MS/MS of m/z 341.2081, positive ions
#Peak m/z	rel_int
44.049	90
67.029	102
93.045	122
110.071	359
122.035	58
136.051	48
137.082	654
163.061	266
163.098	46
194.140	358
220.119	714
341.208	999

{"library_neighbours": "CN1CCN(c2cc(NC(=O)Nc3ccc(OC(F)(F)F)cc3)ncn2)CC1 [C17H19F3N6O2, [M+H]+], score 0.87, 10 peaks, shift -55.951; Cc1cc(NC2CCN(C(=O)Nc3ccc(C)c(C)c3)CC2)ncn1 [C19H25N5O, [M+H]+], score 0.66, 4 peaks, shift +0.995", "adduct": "[M+H]+", "formula": "C18H24N6O", "smiles": "CCc1ccccc1NC(=O)Nc1cc(N2CCN(C)CC2)ncn1", "instrument": "Orbitrap ID-X, MSn scans merged into one pseudo-MS2", "collision_energy": "merged NCE 20/30/40/60"}
